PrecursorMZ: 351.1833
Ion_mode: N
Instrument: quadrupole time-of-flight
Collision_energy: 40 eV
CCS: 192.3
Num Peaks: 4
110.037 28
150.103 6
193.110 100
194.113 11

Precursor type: [M-H]-. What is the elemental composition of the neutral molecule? C20H24N4O2. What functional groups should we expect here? amide, benzene ring, piperidine, pyrazole. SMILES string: Cc1ccc(C=CCC(=O)N2CCCCC2c2[nH]ncc2C(N)=O)cc1.
